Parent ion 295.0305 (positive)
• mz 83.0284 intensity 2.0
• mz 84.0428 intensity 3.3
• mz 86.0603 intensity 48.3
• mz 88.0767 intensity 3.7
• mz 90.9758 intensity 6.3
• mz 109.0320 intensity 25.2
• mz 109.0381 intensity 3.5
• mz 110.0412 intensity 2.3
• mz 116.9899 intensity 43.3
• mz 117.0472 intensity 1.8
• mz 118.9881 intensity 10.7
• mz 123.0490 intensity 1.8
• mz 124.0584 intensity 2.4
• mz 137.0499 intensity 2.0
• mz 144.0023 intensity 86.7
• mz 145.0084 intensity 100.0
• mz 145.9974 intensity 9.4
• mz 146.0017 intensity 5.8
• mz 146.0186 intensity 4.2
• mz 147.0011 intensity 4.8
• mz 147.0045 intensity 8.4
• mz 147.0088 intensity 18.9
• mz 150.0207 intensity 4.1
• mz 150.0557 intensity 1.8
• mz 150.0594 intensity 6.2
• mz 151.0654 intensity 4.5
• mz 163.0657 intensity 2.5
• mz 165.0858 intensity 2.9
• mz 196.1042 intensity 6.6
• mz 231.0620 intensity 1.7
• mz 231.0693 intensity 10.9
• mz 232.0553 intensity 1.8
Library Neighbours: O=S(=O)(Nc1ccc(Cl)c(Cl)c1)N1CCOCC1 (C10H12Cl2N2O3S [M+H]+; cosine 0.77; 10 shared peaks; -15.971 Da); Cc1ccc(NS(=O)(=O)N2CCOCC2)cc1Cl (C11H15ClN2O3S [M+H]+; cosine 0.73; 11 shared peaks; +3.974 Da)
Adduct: [M+H]+
Candidate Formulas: C11H4F6N2O (+1.5 ppm), C10H12ClFN2O3S (-3.0 ppm), C11H7FN4O3S (+3.2 ppm), C14H3F5N2 (+5.4 ppm), C9H17Cl2FO3S (-9.3 ppm); 73 CHNOPSFCl formulas within 10 ppm
Formula: C10H12ClFN2O3S
Precursor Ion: C10H13ClFN2O3S+
Fragments: 150.0207 C4H8NO3S+; 144.0023 C6H4ClFN+; 88.0767 C4H10NO+; 86.0603 C4H8NO+; 84.0428 C4H6NO+
Smiles: O=S(=O)(Nc1ccc(F)c(Cl)c1)N1CCOCC1
Instrument: Bruker timsTOF Pro 2
Collision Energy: 20/40/60 eV combined
Ccs: 158.1
